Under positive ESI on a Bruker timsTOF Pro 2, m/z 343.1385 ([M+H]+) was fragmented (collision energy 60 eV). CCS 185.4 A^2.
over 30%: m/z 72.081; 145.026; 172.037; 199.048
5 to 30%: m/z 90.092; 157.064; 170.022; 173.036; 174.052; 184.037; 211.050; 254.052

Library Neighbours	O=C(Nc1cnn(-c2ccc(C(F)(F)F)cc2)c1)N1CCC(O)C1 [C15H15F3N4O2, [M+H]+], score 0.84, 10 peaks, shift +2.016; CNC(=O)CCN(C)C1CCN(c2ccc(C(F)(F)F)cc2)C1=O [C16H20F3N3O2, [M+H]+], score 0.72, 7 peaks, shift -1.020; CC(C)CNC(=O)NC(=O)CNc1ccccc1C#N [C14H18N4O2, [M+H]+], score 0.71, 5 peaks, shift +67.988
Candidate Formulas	C15H17F3N4O2 (+2.5 ppm), C15H26ClF2O2P (-4.3 ppm), C9H20ClFN8O3 (-5.5 ppm); 68 CHNOPSFCl formulas within 10 ppm
Formula	C15H17F3N4O2
Fragments	145.026 C7H4F3+; 90.092 C4H12NO+; 72.081 C4H10N+
Groups	alcohol, urea, benzene ring, pyrazole, trifluoromethyl
Smiles	CC(CO)N(C)C(=O)Nc1cnn(-c2ccc(C(F)(F)F)cc2)c1
Name	3-(1-hydroxypropan-2-yl)-3-methyl-1-{1-[4-(trifluoromethyl)phenyl]-1H-pyrazol-4-yl}urea
